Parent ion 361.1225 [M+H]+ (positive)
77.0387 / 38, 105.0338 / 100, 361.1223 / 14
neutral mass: 360.1144
formula: C18H20N2O4S
fragments: 105.0338 C7H5O+, 77.0387 C6H5+
rdbe: 10
smiles: COc1ccc(S(=O)(=O)N2CCN(C(=O)c3ccccc3)CC2)cc1
name: 1-benzoyl-4-(4-methoxybenzenesulfonyl)piperazine
instrument: Bruker timsTOF Pro 2
collision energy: stepped 20/40/60 eV
ccs: 183.9
